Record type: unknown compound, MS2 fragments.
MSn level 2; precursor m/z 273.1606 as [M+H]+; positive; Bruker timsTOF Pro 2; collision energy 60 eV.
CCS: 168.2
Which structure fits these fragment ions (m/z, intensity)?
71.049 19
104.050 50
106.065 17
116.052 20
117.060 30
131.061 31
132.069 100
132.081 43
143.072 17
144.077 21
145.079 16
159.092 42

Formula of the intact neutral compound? C16H20N2O2. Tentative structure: CCn1ccc2cc(NC(=O)CC3CCCO3)ccc21.
